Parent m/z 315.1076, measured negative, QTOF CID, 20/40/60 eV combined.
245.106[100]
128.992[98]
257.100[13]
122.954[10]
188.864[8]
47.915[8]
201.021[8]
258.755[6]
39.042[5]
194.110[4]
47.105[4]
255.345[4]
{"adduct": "[M-H]-", "candidate_formulas": "C13H15F3N4O2 (+0.5 ppm), C9H25N4O2PS2 (-2.5 ppm), C15H18F2O5 (+8.4 ppm); 54 CHNOPSFCl formulas within 10 ppm", "formula": "C13H15F3N4O2", "fragments": "257.100 C11H12F3N4-, 245.106 C12H13N4O2-", "groups": "amide, alcohol, pyridine, pyrazole, trifluoromethyl", "smiles": "Cc1nn(C)c2ncc(C(=O)NCC(C)(O)C(F)(F)F)cc12", "name": "1,3-dimethyl-N-(3,3,3-trifluoro-2-hydroxy-2-methylpropyl)-1H-pyrazolo[3,4-b]pyridine-5-carboxamide"}
